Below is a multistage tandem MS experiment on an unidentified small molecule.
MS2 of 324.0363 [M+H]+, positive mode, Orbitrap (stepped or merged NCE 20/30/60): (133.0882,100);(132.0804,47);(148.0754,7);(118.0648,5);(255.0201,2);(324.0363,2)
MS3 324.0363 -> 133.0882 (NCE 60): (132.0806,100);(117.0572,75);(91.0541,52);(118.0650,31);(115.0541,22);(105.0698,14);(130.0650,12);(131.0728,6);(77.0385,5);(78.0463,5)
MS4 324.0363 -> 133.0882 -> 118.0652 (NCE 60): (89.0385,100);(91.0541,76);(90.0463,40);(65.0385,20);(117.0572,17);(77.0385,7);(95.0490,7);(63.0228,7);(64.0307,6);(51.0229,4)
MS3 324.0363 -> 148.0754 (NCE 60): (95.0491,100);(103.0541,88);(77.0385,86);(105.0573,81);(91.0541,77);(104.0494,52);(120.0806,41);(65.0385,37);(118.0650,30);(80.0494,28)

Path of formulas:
C14H14NO4S2+ -(C5H3O4S2)-> C9H11N+ -(CH3)-> C8H8N+
formula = C14H13NO4S2
smiles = O=C(O)c1sccc1S(=O)(=O)N1CCCc2ccccc21
